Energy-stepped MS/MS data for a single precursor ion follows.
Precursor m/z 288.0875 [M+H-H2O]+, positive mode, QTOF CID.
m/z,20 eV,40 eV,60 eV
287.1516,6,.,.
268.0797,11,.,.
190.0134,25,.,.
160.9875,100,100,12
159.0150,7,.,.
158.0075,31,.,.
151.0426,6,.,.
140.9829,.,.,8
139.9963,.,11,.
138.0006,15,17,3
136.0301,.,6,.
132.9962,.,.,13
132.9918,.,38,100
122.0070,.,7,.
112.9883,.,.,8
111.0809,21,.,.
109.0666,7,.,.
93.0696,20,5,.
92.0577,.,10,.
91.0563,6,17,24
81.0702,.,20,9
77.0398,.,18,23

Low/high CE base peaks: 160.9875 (C6H3F2OS+) / 132.9918 (C5H3F2S+).
{"formula": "C13H17F2NO3S", "smiles": "O=C(NCCC1(O)CCOCC1)c1ccsc1C(F)F"}
